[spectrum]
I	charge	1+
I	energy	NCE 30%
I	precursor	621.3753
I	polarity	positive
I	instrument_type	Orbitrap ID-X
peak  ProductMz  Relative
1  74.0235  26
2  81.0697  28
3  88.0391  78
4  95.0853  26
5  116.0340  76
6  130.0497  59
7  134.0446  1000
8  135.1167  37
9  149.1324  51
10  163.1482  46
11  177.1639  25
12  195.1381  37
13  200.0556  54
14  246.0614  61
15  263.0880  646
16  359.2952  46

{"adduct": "[M+H]+", "neutral_mass": "620.3673", "precursor_ion": "C33H53N2O9+", "fragments": "263.0880 C9H15N2O7+; 246.0614 C9H12NO7+; 134.0446 C4H8NO4+; 116.0340 C4H6NO3+; 88.0391 C3H6NO2+", "formula": "C33H52N2O9", "rdbe": "9", "groups": "carboxylic acid; ester; amide; primary amine; steroid-type tetracycle", "smiles": "CC(CCC(=O)O)C1CCC2C3CCC4CC(OC(=O)C(CC(=O)O)NC(=O)CCC(N)C(=O)O)CCC4(C)C3CCC12C", "name": "GSTO-IN-2"}
